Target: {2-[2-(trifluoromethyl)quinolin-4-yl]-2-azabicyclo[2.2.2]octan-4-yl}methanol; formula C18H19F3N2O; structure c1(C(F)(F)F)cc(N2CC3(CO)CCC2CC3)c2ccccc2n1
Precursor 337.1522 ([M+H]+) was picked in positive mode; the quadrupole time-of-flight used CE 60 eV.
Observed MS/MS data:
77.039   0.22, 79.055   0.30, 91.055   0.22, 116.050   0.15, 128.050   0.32, 129.047   0.15, 143.061   0.07, 155.061   0.10, 178.047   0.07, 185.050   0.07, 193.058   1.00, 197.045   0.09, 205.058   0.41, 212.058   0.08, 213.064   0.85, 224.061   0.07, 225.064   0.70
